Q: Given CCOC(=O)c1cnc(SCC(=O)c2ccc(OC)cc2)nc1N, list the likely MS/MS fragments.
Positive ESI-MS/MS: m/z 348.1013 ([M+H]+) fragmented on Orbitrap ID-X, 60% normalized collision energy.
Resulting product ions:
> 30 %	135.0439 [C8H7O2+]; 121.0646 [C8H9O+]
5–30 %	184.0176 [C6H6N3O2S+]; 166.0070 [C6H4N3OS+]; 125.0595; 125.0343; 111.0009 [C4H3N2S+]; 95.0489 [C6H7O+]; 95.0238
≤ 5 %	284.0492 [C14H10N3O2S+]; 212.0127 [C7H6N3O3S+]; 124.0504 [C5H6N3O+]; 107.0238 [C5H3N2O+]; 105.0446 [C6H5N2+]
